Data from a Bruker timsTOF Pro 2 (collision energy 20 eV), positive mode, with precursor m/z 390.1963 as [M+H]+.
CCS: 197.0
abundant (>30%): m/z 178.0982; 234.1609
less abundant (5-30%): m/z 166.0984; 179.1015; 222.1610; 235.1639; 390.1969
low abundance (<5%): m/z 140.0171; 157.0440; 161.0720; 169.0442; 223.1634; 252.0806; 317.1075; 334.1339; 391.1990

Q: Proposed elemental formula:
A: C19H27N5O2S
Q: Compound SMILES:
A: CCc1ncc(C(=O)NCC2CC(=O)N(C(C)(C)C)C2c2cnn(C)c2)s1
